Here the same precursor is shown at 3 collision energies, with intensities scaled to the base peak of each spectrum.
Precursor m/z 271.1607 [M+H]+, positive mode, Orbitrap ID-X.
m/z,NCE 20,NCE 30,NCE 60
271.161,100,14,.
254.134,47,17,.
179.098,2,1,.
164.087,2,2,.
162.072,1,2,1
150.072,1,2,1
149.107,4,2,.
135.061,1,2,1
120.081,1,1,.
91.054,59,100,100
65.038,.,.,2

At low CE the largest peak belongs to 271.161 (C17H20FN2+); by high CE, 91.054 (C7H7+) is largest.
fragments: 254.134 C17H17FN+; 91.054 C7H7+
formula: C17H19FN2
smiles: NC1CN(Cc2ccccc2)CC1c1ccc(F)cc1
